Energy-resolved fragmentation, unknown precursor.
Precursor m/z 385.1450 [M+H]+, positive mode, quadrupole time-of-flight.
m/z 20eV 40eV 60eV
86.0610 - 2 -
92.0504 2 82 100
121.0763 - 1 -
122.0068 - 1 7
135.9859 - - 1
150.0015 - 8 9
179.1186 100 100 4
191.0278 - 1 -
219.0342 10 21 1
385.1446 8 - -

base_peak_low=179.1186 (C10H15N2O+); base_peak_high=92.0504 (C6H6N+)
{"formula": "C18H20N6O2S", "smiles": "COCCN(Cc1cccnc1)Cc1nnc2n(C)c(=O)c3sccc3n12"}
